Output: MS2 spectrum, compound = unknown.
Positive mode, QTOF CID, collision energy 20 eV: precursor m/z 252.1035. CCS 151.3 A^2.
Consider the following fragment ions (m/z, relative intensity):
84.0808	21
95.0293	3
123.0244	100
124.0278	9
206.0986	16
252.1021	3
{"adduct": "[M+H]+", "formula": "C13H14FNO3", "smiles": "C1CCN(C(=O)c2ccc(F)cc2)C(C(=O)O)C1"}
